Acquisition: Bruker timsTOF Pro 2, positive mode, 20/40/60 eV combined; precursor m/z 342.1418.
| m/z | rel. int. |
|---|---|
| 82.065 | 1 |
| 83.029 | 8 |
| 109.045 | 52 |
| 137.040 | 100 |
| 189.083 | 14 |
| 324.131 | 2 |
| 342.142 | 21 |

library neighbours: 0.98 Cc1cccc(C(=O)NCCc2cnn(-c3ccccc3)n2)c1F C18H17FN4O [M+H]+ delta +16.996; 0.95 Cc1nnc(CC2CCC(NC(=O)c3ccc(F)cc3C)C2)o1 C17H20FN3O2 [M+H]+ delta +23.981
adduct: [M+H]+
neutral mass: 341.1340
formula: C19H17F2N3O
fragments: 137.040 C8H6FO+; 109.045 C7H6F+
smiles: Cc1cc(F)ccc1C(=O)NCCc1ccn(-c2ccc(F)cc2)n1
